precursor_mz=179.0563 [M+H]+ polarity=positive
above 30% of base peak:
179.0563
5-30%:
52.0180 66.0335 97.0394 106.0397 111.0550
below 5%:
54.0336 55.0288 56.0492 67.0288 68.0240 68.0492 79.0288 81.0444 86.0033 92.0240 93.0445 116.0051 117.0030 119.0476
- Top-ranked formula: C7H6N4O2
- Any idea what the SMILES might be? Cc1ccn2nc(C(=O)O)nc2n1
- Instrument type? Orbitrap ID-X
- Collision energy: merged NCE 20/60
